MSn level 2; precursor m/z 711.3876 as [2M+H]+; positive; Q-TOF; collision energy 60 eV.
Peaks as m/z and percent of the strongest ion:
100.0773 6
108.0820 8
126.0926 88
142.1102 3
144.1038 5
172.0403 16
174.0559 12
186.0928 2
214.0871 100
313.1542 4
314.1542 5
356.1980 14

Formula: C20H25N3O3
Smiles: c1ccc2nc(OCCC)c(C(=O)N3CC(N4CCC(O)C4)C3)cc2c1
